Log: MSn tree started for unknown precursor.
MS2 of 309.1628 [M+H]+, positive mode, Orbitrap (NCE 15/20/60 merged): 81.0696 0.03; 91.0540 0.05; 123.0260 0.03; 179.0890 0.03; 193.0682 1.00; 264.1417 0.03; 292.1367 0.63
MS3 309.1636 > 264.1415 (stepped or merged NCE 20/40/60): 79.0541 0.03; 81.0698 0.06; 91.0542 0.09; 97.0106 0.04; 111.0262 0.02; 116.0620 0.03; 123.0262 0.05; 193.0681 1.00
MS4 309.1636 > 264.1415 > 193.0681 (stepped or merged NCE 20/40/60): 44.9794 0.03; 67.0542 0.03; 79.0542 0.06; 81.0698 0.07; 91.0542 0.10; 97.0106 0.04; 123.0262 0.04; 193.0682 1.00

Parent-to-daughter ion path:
C16H25N2O2S+ -(CH3NO)-> C15H22NOS+ -(C4H9N)-> C11H13OS+
Formula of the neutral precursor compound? C16H24N2O2S. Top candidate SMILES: CC(C)N(CC(N)=O)C(=O)c1csc(C2CCCCC2)c1.
